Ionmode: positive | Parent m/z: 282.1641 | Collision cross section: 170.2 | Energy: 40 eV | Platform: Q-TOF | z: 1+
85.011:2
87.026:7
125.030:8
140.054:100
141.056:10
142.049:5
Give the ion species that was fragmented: [M+H]+
Formula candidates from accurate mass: C14H23N3OS (+2.3 ppm), C13H28ClNOS (-4.2 ppm), C12H25FNO3P (+4.3 ppm), C10H23N3O6 (-6.6 ppm), C15H24NO2P (+8.4 ppm); 15 CHNOPSFCl formulas within 10 ppm
Top-ranked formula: C14H23N3OS
Write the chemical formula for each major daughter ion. 140.054 C7H10NS+, 125.030 C6H7NS+
Anyone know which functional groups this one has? urea, thiazole
Which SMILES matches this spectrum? CCc1cnc(C(C)NC(=O)NCC2(CC)CC2)s1
